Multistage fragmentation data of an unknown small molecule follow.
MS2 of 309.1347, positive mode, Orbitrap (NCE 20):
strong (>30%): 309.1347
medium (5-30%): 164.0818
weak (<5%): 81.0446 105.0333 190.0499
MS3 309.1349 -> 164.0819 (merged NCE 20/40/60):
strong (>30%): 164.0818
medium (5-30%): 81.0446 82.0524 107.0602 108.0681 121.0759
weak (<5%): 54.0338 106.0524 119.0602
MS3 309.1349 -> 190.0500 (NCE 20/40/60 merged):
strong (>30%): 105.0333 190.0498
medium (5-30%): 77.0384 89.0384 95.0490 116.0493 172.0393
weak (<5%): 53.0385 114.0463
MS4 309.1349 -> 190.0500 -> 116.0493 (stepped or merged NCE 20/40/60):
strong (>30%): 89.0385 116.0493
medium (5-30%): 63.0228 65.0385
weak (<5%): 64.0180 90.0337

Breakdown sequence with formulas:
C17H17N4O2+ -(C9H7NO)-> C8H10N3O+
- Precursor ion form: [M+H]+
- Candidate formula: C17H16N4O2
- Structure, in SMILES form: O=C(c1cc(-c2ccccc2)on1)N1CC(Cn2ccnc2)C1
- Exam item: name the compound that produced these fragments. 3-{3-[(1H-imidazol-1-yl)methyl]azetidine-1-carbonyl}-5-phenyl-1,2-oxazole
